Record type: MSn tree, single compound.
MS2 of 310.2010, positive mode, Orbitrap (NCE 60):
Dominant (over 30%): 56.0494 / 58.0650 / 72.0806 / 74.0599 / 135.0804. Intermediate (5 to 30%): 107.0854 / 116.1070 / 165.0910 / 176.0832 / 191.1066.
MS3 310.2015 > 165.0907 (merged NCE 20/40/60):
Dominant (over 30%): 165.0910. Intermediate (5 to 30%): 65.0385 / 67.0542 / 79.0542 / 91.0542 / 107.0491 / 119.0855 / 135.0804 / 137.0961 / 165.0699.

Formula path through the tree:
C17H28NO4+ -(C7H15NO2)-> C10H13O2+
Q: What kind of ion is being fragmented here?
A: [M+H]+
Q: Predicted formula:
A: C17H27NO4
Q: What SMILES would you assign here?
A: CC(=O)Oc1c(C)cc(OCC(O)CNC(C)C)c(C)c1C
Q: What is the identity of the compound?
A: Metipranolol
